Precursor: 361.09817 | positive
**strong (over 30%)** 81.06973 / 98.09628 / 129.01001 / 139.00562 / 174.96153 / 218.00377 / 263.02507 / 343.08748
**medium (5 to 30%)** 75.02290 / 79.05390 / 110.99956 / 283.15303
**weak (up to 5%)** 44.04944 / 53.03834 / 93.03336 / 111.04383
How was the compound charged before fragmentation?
[M+H]+
What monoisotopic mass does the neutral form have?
360.0911
Give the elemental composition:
C15H21ClN2O4S
Main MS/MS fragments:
343.08748 C15H20ClN2O3S+; 218.00377 C8H9ClNO2S+; 81.06973 C6H9+
Structure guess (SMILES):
C(C)(NS(=O)(=O)c1ccc(Cl)cc1)C(=O)NCC1(O)CCCC1
Instrument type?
Orbitrap ID-X, MSn scans merged into one pseudo-MS2
Which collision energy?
NCE 15/20/40/60 merged
